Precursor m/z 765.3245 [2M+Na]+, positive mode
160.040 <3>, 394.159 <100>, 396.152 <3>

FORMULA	C17H26FN3O3S
SMILES	Cc1cc(F)ccc1N1CCCC(NC(=O)N(C)CCS(C)(=O)=O)C1
INSTRUMENT	Bruker timsTOF Pro 2
COLLISION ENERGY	40 eV
CCS	261.6
